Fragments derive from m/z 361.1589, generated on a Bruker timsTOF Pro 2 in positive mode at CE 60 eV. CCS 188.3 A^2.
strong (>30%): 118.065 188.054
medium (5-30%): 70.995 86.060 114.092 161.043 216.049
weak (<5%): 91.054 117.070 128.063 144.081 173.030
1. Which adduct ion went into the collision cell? [M+H]+
2. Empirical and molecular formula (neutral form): C19H24N2O3S
3. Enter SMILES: C1(CCOC)COCCN1C(=O)Cc1csc(-c2ccc(C)cc2)n1
